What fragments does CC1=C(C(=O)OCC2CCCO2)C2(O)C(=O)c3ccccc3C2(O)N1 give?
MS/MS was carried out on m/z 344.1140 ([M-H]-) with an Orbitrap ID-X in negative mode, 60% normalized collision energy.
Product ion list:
41.9980 3
101.0390 5
129.0340 3
145.0289 4
147.0443 14
159.0317 40
171.0442 8
173.0472 14
174.0551 100
197.0472 10
198.0550 9
